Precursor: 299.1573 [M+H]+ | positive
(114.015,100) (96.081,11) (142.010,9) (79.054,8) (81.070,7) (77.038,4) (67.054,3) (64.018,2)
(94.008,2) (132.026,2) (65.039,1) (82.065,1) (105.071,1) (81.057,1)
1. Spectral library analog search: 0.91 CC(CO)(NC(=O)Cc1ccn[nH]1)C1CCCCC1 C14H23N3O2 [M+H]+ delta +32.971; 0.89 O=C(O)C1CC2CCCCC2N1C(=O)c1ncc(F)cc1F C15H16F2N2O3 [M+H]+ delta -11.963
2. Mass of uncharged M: 298.1493
3. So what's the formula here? C15H20F2N2O2
4. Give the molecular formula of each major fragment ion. 142.010 C6H2F2NO+, 114.015 C5H2F2N+, 96.081 C6H10N+, 81.070 C6H9+, 79.054 C6H7+
5. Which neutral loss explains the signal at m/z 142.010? C9H19NO
6. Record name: [1-(3,5-difluoropyridine-2-carbonyl)-2-(2-methylpropyl)pyrrolidin-2-yl]methanol
7. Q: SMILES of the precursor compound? CC(C)CC1(CO)CCCN1C(=O)c1ncc(F)cc1F
8. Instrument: Bruker timsTOF Pro 2
9. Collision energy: 60 eV
10. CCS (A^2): 165.0
